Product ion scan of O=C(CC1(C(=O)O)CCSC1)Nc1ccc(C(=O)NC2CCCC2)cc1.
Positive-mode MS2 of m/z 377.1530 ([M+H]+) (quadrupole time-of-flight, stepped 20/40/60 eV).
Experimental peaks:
377.153	88
359.143	25
331.148	20
263.085	16
246.059	22
220.080	7
205.134	100
173.027	14
163.051	13
146.026	10
145.032	22
137.072	30
127.021	12
120.045	67
107.060	6
101.042	12
99.026	36
94.065	13
92.050	9
85.011	35
CCS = 201.4
